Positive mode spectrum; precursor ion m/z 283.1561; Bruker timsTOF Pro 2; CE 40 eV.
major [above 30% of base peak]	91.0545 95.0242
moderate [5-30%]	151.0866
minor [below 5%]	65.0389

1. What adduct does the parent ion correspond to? [M+H]+
2. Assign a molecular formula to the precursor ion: C16H19N4O+
3. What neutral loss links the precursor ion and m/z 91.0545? C9H12N4O
4. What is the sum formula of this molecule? C16H18N4O
5. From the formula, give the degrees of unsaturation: 10
6. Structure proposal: CC(C)Cn1cc(-c2nc(Cc3ccccc3)no2)cn1
